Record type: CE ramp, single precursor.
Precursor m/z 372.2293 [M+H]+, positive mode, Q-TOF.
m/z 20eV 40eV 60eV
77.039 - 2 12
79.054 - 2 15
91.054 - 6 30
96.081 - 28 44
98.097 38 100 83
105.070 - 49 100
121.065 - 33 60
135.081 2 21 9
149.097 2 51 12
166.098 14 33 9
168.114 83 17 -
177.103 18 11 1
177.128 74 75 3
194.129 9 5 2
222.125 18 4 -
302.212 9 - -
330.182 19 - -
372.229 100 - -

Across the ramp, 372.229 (C21H30N3O3+) is the base peak at the low end and 105.070 (C8H9+) at the high end.
Question: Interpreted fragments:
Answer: 330.182 C18H24N3O3+, 222.125 C11H16N3O2+, 177.128 C12H17O+, 168.114 C8H14N3O+, 166.098 C8H12N3O+, 149.097 C10H13O+, 135.081 C9H11O+, 121.065 C8H9O+
Question: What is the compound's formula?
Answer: C21H29N3O3
Question: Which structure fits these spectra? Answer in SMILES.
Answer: Cc1ccc(C(C)C)c(OC(C)C(=O)N2CCCCCC2c2ncon2)c1
